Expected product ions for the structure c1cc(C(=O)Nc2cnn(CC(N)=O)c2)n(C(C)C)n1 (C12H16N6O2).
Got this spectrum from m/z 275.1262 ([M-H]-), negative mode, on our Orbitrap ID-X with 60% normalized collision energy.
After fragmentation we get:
strong (>30%): 41.998 [CNO-] 67.030 [C3H3N2-]
medium (5-30%): 81.033 [C3H3N3-] 82.066 95.025 [C4H3N2O-] 108.020 [C4H2N3O-]
weak (<5%): 110.035 [C4H4N3O-] 202.073 [C9H8N5O-]
